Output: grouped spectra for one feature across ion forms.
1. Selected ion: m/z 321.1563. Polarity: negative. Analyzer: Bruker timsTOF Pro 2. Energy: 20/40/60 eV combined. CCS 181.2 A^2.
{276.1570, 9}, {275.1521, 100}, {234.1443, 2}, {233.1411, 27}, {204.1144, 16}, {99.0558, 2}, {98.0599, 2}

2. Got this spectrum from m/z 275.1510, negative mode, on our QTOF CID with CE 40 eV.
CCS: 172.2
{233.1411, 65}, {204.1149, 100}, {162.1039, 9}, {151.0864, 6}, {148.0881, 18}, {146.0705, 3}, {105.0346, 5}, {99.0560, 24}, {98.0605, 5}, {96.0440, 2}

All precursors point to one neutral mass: 276.1581 from 321.1563 as [M+HCOO]-; 276.1583 from 275.1510 as [M-H]-.
1. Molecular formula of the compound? C14H20N4O2
2. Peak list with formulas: from the [M-H]- precursor, 233.1411 C12H17N4O-, 204.1149 C11H14N3O-, 162.1039 C9H12N3-, 148.0881 C8H10N3-, 99.0560 C4H7N2O-
3. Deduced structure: CC(=O)N1CC(C(=O)NC2CCCc3nn(C)cc32)C1
